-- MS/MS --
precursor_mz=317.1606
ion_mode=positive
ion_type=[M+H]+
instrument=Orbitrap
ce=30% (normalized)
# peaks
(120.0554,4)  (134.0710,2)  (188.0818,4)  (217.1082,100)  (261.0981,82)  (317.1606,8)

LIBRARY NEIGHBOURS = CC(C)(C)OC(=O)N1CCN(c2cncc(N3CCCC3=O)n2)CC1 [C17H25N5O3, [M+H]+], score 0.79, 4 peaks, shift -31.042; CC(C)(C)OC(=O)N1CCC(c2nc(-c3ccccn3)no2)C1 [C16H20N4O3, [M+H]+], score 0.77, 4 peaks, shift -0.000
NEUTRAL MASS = 316.1535
CANDIDATE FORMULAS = C16H20N4O3 (-0.7 ppm), C15H28Cl2F2 (-0.9 ppm), C9H20N10OS (-2.9 ppm), C11H20F4N4O2 (+3.4 ppm), C13H21FN4O4 (-4.3 ppm); 20 CHNOPSFCl formulas within 5 ppm
FORMULA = C16H20N4O3
FRAGMENTS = 261.0981 C12H13N4O3+, 217.1082 C11H13N4O+, 188.0818 C10H10N3O+, 120.0554 C6H6N3+
SMILES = CC(C)(C)OC(=O)N1CC(Cc2nc(-c3ccncc3)no2)C1
